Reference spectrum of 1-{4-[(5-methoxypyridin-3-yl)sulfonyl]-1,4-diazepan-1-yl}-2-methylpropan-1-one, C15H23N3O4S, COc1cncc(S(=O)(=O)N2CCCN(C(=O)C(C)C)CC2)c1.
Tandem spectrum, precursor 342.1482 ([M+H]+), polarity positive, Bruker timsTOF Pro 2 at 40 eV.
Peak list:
MAJOR (over 30%)	272.1062,99.0921,98.0842
MODERATE (5 to 30%)	110.0604,174.0223,108.0447,97.0764,215.0491,82.0657,126.0551,229.0647,244.0760,85.0762,68.0503,111.0677
MINOR (up to 5%)	145.0430,70.0655,161.0379,201.0341,158.0268
